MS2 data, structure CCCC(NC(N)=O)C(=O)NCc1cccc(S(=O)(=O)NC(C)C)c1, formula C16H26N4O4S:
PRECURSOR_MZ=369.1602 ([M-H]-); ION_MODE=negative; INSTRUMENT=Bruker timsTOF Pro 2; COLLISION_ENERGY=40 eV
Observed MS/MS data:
115.0881:13 122.0287:7 163.1236:2 198.0588:3 225.0695:3 227.0860:13 237.0707:2 246.1623:14 262.1923:17 284.1080:16 326.1554:100
